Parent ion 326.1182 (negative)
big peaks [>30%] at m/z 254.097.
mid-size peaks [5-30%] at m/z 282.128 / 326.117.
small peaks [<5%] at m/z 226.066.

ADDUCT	[M-H]-
CANDIDATE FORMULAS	C14H21N3O4S (+0.6 ppm), C17H17F4NO (+2.6 ppm), C9H22ClN7O2S (+3.2 ppm), C12H18FN7OS (-7.0 ppm), C11H23Cl2N5O2 (+7.9 ppm); 50 CHNOPSFCl formulas within 10 ppm
FORMULA	C14H21N3O4S
SMILES	CCn1cc(S(=O)(=O)N2CCN(C3CC3)CC2)cc1C(=O)O
INSTRUMENT	Bruker timsTOF Pro 2
COLLISION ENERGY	20 eV
CCS	205.6
